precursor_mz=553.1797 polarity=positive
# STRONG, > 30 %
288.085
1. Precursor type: [2M+Na]+
2. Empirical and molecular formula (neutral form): C13H15NO5
3. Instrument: Bruker timsTOF Pro 2
4. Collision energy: 20 eV
5. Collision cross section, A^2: 226.8
